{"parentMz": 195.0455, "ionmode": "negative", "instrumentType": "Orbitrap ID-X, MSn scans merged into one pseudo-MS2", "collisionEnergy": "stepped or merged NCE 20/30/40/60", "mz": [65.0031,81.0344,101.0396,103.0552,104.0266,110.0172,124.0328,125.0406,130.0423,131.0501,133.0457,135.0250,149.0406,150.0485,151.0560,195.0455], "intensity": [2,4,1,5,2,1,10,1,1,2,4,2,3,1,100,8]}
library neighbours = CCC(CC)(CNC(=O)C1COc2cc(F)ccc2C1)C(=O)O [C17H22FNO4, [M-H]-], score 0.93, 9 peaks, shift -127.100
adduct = [M-H]-
formula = C10H9FO3
rdbe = 6
groups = carboxylic acid, benzene ring, aryl fluoride
smiles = O=C(O)C1CCc2ccc(F)cc2O1
